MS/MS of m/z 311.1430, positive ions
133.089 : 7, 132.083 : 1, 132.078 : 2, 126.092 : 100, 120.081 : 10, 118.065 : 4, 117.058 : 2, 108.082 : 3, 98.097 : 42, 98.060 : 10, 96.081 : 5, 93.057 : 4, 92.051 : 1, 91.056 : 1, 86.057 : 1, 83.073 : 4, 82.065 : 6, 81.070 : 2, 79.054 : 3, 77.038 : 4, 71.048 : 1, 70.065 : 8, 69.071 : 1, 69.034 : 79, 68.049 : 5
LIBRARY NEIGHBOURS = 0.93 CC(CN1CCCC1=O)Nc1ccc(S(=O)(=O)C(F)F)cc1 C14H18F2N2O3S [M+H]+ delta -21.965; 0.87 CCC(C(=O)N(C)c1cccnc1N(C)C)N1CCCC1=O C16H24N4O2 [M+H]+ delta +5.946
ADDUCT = [M+H]+
CANDIDATE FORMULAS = C23H18O (-0.1 ppm), C15H22N2O3S (+2.0 ppm), C18H18F4 (+4.1 ppm), C17H23ClO3 (+6.9 ppm), C12H24Cl2N4O (+9.7 ppm); 37 CHNOPSFCl formulas within 10 ppm
FORMULA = C15H22N2O3S
PRECURSOR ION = C15H23N2O3S+
DIAGNOSTIC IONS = 70.065 = pyrrolinium (proline/pyrrolidine immonium)
SMILES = CCS(=O)(=O)c1ccc(NC(C)CN2CCCC2=O)cc1
INSTRUMENT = Bruker timsTOF Pro 2
COLLISION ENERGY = 60 eV
CCS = 178.7
